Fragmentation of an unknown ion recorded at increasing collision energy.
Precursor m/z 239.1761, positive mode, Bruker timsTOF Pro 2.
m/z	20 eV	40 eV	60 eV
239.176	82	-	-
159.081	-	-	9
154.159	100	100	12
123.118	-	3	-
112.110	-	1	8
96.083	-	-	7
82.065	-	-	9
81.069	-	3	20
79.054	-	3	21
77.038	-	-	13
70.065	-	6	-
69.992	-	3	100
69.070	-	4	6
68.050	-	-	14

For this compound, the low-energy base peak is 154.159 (C10H20N+) and the high-energy base peak is 69.992 (C2NO2+).
1. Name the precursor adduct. [M+H-NH3]+
2. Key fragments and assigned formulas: 154.159 C10H20N+, 81.069 C6H9+, 79.054 C6H7+, 77.038 C6H5+, 69.992 C2NO2+, 68.050 C4H6N+
3. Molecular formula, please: C13H25N3O2
4. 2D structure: CCCC1CCCN(CCC(=O)NC(N)=O)CC1
